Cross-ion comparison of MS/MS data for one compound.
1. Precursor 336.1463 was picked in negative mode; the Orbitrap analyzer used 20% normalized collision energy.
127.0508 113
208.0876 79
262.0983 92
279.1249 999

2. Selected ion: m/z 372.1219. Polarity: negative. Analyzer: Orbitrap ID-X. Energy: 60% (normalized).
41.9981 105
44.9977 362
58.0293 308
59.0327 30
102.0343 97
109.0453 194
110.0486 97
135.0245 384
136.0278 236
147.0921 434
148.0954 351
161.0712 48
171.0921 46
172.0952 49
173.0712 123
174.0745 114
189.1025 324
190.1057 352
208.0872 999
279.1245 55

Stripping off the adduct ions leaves 337.1536 from 336.1463 as [M-H]-, 337.1525 from 372.1219 as [M+Cl]-.
{"formula": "C18H19N5O2", "fragments": "from the [M-H]- precursor, 279.1249 C16H15N4O-, 262.0983 C16H12N3O-, 208.0876 C13H10N3-, 127.0508 C5H7N2O2-", "smiles": "CNC(=O)NCCC(=O)Nc1ccc(-n2ncc3ccccc32)cc1", "name": "N-[4-(1H-indazol-1-yl)phenyl]-3-[(methylcarbamoyl)amino]propanamide"}
